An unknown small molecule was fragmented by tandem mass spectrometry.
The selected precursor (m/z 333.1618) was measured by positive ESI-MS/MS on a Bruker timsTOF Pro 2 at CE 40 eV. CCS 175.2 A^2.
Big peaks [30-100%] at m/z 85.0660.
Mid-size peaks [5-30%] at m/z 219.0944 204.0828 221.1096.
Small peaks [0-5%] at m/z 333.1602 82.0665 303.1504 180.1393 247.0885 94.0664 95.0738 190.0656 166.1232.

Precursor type [M+H]+; M(neutral) = 333.1618 - 1.0073 = 332.1545 Da.
Elemental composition C18H21FN2O3 (+2.7 ppm, RDBE 9), picked from 53 formulas within 10 ppm.
Reading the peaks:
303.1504 C17H20FN2O2+, loss of formaldehyde (CH2O)
221.1096 C12H14FN2O+, loss of C6H8O2
219.0944 C12H12FN2O+, loss of C6H10O2
204.0828 C12H11FNO+, loss of C6H11NO2
85.0660 C5H9O+, loss of C13H13FN2O2
82.0665 C5H8N+, loss of C13H14FNO3
Formula C18H21FN2O3 - structure CC1(C(=O)N2CCC(c3noc4cc(F)ccc34)CC2)CCOC1.
